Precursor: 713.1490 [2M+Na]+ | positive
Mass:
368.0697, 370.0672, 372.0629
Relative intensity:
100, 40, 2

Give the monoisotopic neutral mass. 345.0802. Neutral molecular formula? C15H20ClNO4S. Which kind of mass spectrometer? Bruker timsTOF Pro 2. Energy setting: 20/40/60 eV combined. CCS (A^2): 256.7.
